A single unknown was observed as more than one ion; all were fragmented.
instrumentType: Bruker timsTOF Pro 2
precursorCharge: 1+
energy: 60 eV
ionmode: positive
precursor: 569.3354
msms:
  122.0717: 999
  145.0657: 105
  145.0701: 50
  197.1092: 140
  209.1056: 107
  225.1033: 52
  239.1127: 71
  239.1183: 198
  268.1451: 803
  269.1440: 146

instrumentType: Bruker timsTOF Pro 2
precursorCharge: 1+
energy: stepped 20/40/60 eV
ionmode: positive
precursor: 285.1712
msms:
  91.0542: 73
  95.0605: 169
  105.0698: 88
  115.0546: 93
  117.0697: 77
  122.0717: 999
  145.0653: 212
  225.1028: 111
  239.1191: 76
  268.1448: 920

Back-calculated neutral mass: 284.1641 from 569.3354 as [2M+H]+; 284.1639 from 285.1712 as [M+H]+.
So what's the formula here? C16H20N4O
Assign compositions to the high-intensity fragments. from the [M+H]+ precursor, 268.1448 C16H18N3O+; 225.1028 C14H13N2O+; 145.0653 C10H9O+; 122.0717 C6H8N3+; 95.0605 C5H7N2+
Putative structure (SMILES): c1n[nH]c2c1CN(C(=O)CCc1cccc(CN)c1)CC2
